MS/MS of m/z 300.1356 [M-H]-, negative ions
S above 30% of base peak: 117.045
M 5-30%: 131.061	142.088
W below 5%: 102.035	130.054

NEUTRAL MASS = 301.1426
FORMULA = C16H19N3O3
GROUPS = carboxylic acid; amide; benzene ring; piperidine; pyrazole
SMILES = CC1CN(C(=O)Cn2ncc3ccccc32)CCC1C(=O)O
INSTRUMENT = Bruker timsTOF Pro 2
COLLISION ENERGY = 60 eV
CCS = 187.1
